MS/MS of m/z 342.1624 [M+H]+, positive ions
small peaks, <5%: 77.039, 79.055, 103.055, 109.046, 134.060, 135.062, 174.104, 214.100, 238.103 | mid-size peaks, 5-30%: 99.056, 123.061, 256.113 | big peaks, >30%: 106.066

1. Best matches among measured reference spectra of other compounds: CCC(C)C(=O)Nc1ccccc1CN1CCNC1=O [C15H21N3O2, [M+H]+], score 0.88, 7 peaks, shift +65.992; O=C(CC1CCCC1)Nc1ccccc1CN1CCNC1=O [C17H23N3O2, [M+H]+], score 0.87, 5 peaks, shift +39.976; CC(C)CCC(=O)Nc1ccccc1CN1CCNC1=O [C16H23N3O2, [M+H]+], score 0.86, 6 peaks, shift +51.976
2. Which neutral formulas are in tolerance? C13H26Cl2FN5 (+0.6 ppm), C19H20FN3O2 (+3.4 ppm), C12H17F2N9O (+7.9 ppm); 44 CHNOPSFCl formulas within 10 ppm
3. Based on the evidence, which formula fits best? C19H20FN3O2
4. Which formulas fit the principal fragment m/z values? 256.113 C16H15FNO+; 238.103 C16H13FN+; 123.061 C8H8F+; 99.056 C4H7N2O+
5. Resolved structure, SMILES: O=C(CCc1cccc(F)c1)Nc1ccccc1CN1CCNC1=O
6. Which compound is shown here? 3-(3-fluorophenyl)-N-{2-[(2-oxoimidazolidin-1-yl)methyl]phenyl}propanamide
7. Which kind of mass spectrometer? Bruker timsTOF Pro 2
8. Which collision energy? 40 eV
9. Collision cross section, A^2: 172.2
